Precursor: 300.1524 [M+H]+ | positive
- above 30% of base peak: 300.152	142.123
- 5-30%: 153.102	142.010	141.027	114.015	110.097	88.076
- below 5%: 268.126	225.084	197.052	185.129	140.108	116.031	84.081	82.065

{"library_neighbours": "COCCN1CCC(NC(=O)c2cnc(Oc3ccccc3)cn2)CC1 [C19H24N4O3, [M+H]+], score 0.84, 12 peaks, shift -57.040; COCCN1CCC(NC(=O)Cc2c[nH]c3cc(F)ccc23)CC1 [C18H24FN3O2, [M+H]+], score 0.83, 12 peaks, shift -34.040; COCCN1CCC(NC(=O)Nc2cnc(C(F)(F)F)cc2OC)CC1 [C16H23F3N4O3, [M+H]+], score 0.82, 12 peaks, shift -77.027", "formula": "C14H19F2N3O2", "precursor_ion": "C14H20F2N3O2+", "smiles": "COCCN1CCC(NC(=O)c2ncc(F)cc2F)CC1", "instrument": "Bruker timsTOF Pro 2", "collision_energy": "stepped 20/40/60 eV", "ccs": "164.2"}
